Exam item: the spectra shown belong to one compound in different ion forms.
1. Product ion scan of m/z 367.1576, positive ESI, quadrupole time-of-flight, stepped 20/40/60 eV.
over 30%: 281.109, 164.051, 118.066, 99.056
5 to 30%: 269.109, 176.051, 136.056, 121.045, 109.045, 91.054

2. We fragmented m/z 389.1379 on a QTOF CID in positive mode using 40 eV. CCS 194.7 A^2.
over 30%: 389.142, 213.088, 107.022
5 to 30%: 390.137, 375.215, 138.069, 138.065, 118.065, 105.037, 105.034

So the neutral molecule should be 366.1503 from 367.1576 as [M+H]+, 366.1487 from 389.1379 as [M+Na]+.
FORMULA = C20H19FN4O2
FRAGMENTS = from the [M+Na]+ precursor, 118.065 C8H8N+; 107.022 C3H4N2NaO+
SMILES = O=C1NCCN1Cc1ccccc1NCc1ncc(-c2cccc(F)c2)o1
